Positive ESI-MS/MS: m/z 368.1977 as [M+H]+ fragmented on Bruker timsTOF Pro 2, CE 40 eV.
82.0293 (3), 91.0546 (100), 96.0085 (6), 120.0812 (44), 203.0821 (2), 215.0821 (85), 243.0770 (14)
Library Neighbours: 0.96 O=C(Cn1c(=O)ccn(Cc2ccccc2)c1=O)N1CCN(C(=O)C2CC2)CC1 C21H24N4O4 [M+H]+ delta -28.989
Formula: C21H25N3O3
Precursor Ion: C21H26N3O3+
Fragments: 243.0770 C13H11N2O3+, 215.0821 C12H11N2O2+, 120.0812 C8H10N+, 96.0085 C4H2NO2+, 91.0546 C7H7+
Diagnostic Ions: 91.0546 = benzyl/tropylium
Smiles: CC1(C)CN(C(=O)Cn2c(=O)ccn(Cc3ccccc3)c2=O)C1C1CC1
